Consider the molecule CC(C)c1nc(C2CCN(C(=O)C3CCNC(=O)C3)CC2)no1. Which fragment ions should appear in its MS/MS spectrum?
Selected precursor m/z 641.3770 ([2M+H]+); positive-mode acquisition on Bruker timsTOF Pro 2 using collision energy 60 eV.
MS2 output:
98.061 4 C5H8NO+
109.073 3
126.055 31 C6H8NO2+
126.104 7 C6H12N3+
196.144 100 C10H18N3O+
321.190 24 C16H25N4O3+
CCS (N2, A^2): 253.8
